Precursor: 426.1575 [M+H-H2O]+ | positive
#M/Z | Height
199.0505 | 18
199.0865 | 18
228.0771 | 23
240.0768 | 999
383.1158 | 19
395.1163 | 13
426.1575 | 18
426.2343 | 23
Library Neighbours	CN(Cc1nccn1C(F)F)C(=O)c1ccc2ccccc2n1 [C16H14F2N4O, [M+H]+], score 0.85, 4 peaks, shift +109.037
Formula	C24H21N5O4
Precursor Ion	C24H20N5O3+
Fragments	240.0768 C13H10N3O2+
Class	Organoheterocyclic compounds > Diazanaphthalenes > Benzodiazines
Np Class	Alkaloids > Anthranilic acid alkaloids
Smiles	CC1NC2N(C1=O)c1ccccc1C21CC2C(=O)N(C)C(O1)c1nc3ccccc3c(=O)n12
Name	Cottoquinazoline F
Reported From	Aspergillus fischeri
Instrument	Orbitrap ID-X
Collision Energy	NCE 30
